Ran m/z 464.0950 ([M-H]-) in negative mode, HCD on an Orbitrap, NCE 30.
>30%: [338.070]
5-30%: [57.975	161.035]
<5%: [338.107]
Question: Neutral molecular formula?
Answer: C23H20ClN5O2S
Question: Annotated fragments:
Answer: 338.070 C18H13ClN3O2-, 161.035 C8H5N2O2-
Question: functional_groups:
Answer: amide; benzene ring; indole; aryl chloride
Question: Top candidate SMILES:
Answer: O=C(NCCc1c[nH]c2ccc(Cl)cc12)c1cccc(NC(=O)c2nnc(C3CC3)s2)c1
Question: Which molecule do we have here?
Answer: N-(3-{[2-(5-CHLORO-1H-INDOL-3-YL)ETHYL]CARBAMOYL}PHENYL)-5-CYCLOPROPYL-1,3,4-THIADIAZOLE-2-CARBOXAMIDE
